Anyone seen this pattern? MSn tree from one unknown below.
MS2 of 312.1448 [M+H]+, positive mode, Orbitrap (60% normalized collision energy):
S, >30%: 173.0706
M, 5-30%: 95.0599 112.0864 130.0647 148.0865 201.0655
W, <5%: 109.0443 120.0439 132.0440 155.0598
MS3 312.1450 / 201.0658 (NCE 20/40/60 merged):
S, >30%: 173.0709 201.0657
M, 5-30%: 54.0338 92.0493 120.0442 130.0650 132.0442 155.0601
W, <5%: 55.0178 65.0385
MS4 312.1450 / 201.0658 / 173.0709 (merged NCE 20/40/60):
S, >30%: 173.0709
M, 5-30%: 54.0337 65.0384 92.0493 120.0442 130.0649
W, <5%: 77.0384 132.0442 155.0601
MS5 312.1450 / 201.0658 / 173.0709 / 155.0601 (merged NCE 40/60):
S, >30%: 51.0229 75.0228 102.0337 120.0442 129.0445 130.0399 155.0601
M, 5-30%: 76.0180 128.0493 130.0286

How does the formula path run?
C16H18N5O2+, minus C5H9N3 gives C11H9N2O2+, minus CO gives C10H9N2O+, minus H2O gives C10H7N2+
{"formula": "C16H17N5O2", "smiles": "n1[nH]c(C)c(NC(=O)CCc2nc(=O)c3ccccc3[nH]2)c1C"}
